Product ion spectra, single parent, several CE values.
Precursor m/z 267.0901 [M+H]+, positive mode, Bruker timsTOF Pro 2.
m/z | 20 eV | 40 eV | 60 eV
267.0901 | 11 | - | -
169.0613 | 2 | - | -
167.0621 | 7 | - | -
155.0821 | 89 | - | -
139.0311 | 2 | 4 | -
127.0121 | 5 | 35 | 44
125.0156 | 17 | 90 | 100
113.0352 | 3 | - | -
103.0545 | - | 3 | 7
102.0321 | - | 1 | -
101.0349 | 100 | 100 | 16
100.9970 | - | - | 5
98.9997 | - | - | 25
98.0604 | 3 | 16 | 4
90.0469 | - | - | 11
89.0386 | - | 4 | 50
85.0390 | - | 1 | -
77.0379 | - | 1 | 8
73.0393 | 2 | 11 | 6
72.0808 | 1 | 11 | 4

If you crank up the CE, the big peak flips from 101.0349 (C3H5N2O2+) to 125.0156 (C7H6Cl+).
Q: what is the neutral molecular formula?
C13H15ClN2O2
Suggested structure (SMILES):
C1NC(=O)N(CC(C)(C)c2cccc(Cl)c2)C1=O
